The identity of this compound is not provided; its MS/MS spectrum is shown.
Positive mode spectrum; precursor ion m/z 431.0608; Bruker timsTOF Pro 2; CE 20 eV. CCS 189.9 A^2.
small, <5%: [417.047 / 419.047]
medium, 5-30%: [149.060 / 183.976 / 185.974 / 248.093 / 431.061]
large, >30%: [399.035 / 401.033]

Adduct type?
[M+H]+
Proposed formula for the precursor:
C20H20BrN2O4+
Major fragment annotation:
399.035 C19H16BrN2O3+; 183.976 C7H7BrN+; 149.060 C9H9O2+
Note: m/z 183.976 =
C7H7BrN+
Candidate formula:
C20H19BrN2O4
Present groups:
ester, amide, lactam, methoxy, benzene ring, aryl bromide
Propose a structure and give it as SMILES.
COC(=O)c1ccc(CNC(=O)C2CC(=O)N(c3ccc(Br)cc3)C2)cc1
